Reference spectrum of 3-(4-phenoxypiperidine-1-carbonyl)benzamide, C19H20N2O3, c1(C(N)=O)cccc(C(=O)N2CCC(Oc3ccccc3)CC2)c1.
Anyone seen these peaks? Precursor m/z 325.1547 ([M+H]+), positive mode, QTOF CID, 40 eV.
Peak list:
Major (over 30%):
148.040
Moderate (5 to 30%):
120.045,92.050,103.019
Minor (up to 5%):
134.061,231.114
